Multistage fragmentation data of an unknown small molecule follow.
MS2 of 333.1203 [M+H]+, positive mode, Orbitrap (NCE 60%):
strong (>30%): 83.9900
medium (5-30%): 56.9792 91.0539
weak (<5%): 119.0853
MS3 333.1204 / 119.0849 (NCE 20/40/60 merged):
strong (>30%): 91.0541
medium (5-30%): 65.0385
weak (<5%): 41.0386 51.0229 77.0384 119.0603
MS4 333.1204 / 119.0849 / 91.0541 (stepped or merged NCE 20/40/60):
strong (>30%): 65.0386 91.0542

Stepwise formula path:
C16H21N4S2+, minus C7H10N4S2 gives C9H11+, minus C2H4 gives C7H7+
Question: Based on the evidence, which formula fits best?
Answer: C16H20N4S2
Question: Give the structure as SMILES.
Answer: CCCSCc1nnc2sc(C(CC)c3ccccc3)nn12
